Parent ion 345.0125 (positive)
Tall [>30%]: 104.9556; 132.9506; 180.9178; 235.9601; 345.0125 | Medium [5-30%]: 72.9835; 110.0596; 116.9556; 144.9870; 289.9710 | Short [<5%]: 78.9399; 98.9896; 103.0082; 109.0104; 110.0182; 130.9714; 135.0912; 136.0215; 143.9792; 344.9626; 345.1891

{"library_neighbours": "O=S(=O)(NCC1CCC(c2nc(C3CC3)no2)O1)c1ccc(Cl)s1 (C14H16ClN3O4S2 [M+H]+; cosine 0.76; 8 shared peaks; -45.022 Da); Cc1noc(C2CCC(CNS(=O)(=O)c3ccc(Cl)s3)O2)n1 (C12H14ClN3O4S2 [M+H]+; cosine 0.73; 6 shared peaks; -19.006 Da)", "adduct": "[M+H]+", "candidate_formulas": "C13H13ClN2O3S2 (-1.1 ppm), C11H7ClF2N6OS (-1.9 ppm), C13H5ClN6O4 (-2.5 ppm), C9H11F2N2O6PS (+2.5 ppm), C12H2F2N8OS (+3.5 ppm); 72 CHNOPSFCl formulas within 5 ppm", "formula": "C13H13ClN2O3S2", "groups": "sulfonamide, pyridine, thiophene, aryl chloride", "smiles": "Cc1cc(OC2CN(S(=O)(=O)c3ccc(Cl)s3)C2)ccn1", "instrument": "Orbitrap ID-X", "collision_energy": "merged NCE 20/30/60"}
